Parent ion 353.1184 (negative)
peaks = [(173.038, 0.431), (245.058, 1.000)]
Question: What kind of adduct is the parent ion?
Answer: [M-H]-
Question: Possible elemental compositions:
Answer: C22H20F2S (+0.8 ppm), C16H22N2O5S (+2.1 ppm), C17H15FN6O2 (+4.6 ppm), C12H22N2O10 (-5.0 ppm); 44 CHNOPSFCl formulas within 5 ppm
Question: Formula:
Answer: C16H22N2O5S
Question: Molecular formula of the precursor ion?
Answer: C16H21N2O5S-
Question: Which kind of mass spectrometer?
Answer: Orbitrap ID-X
Question: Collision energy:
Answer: 20% (normalized)
